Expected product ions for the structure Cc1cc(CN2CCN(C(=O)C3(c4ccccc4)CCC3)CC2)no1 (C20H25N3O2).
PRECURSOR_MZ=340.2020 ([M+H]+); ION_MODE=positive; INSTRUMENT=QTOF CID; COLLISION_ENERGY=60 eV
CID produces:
strong (>30%): 91.054 103.054 131.086
medium (5-30%): 116.062 129.070 77.039 115.054
weak (<5%): 99.092 128.062
Ion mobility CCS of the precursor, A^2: 183.7
